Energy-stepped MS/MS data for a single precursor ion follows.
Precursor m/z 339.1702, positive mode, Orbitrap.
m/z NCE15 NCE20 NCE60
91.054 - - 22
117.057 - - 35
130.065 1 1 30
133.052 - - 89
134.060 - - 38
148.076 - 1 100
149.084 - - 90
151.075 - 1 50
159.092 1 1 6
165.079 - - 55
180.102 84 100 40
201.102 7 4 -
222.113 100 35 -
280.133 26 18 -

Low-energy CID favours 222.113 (C12H16NO3+), whereas high-energy CID favours 148.076 (C9H10NO+).
Ion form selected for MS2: [M+H]+
For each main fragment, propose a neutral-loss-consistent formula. 280.133 C18H18NO2+, 222.113 C12H16NO3+, 180.102 C10H14NO2+, 151.075 C9H11O2+, 149.084 C9H11NO+, 148.076 C9H10NO+, 130.065 C9H8N+, 117.057 C8H7N+
What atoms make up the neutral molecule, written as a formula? C20H22N2O3
SMILES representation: COc1cccc(C(CNC(C)=O)c2c[nH]c3ccccc23)c1OC
